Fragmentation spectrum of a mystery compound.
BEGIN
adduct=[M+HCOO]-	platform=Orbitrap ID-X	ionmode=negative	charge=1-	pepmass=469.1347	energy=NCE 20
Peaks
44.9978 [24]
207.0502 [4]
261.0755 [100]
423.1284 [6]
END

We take [M+HCOO]-, so the intact neutral weighs 469.1347 - 44.9982 = 424.1365 Da.
Filtering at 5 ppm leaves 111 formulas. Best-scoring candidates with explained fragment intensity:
C12H28N2O12S +0.5 ppm, 100%
C18H26F2O7S -0.6 ppm, 100%
C14H17FN10O5 -0.6 ppm, 100%
C20H24O10 -1.1 ppm, 100%
C20H15F3N8 -1.6 ppm, 100%
Tied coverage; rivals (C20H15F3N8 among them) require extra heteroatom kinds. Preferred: C20H24O10, -1.1 ppm, RDBE 9.
Candidate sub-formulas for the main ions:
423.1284 C20H23O10-, loss of formic acid from the adduct (CH2O2)
261.0755 C14H13O5-, loss of C7H12O7
44.9978 CHO2-, loss of C20H24O10
Fragment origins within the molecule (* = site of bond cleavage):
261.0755 *Oc1c2c(cc3ccc(=O)oc13)CC(C(C)(C)O)O2
Best-documented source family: Rutaceae
The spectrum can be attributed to Rutarin, C20H24O10, CC(C)(O)C1Cc2cc3ccc(=O)oc3c(OC3OC(CO)C(O)C(O)C3O)c2O1.
Remember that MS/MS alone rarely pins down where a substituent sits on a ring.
